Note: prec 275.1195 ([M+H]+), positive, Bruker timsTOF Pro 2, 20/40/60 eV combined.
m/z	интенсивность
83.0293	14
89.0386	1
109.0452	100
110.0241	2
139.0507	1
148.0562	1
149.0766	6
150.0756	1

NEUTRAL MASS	274.1118
PRECURSOR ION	C15H16FN2O2+
FRAGMENTS	149.0766 C10H10F+; 109.0452 C7H6F+
DIAGNOSTIC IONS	109.0452 = fluorobenzyl
FORMULA	C15H15FN2O2
RDBE	9
GROUPS	amide, benzene ring, aryl fluoride
SMILES	Cc1cc(C(=O)N(Cc2ccccc2F)C2CC2)no1
